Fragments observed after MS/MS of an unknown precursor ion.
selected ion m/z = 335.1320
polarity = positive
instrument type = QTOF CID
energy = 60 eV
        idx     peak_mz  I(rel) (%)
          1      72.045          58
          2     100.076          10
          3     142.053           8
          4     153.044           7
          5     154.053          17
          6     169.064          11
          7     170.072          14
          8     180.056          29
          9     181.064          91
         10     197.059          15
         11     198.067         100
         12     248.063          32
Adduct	[M+H]+
Formula	C16H16F2N4O2
Smiles	CN(C)C(=O)CCNc1c(C#N)cnc2ccc(OC(F)F)cc12
